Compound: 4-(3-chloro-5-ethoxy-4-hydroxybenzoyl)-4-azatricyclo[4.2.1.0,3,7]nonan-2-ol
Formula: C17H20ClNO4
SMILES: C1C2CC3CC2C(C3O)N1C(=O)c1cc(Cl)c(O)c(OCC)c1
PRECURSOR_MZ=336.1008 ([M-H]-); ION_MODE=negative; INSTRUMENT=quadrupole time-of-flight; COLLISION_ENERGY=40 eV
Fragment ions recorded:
[
(308.069,1.00) (C15H15ClNO4-)
(307.061,0.91) (C15H14ClNO4-)
(271.085,0.68) (C15H13NO4-)
(141.982,0.66) (C6H3ClO2-)
(169.978,0.60) (C7H3ClO3-)
(306.054,0.48) (C15H13ClNO4-)
(243.090,0.40) (C14H13NO3-)
(236.012,0.34) (C11H7ClNO3-)
(278.059,0.22) (C14H13ClNO3-)
(238.027,0.14) (C11H9ClNO3-)
(242.082,0.10) (C14H12NO3-)
(336.099,0.09) (C17H19ClNO4-)
]
